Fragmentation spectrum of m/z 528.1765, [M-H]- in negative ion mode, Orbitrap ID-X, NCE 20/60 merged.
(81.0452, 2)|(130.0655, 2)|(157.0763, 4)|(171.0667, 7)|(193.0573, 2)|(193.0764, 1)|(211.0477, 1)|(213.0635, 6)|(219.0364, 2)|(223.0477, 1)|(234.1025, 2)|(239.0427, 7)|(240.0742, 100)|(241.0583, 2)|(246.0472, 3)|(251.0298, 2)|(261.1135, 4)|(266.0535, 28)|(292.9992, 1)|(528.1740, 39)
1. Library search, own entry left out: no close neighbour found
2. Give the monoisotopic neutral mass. 529.1838
3. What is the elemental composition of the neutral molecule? C28H22F3N7O
4. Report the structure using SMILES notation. Cc1cn(-c2cc(NC(=O)c3ccc(C)c(Nc4nccc(-c5cccnc5)n4)c3)cc(C(F)(F)F)c2)cn1
5. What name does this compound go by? Nilotinib
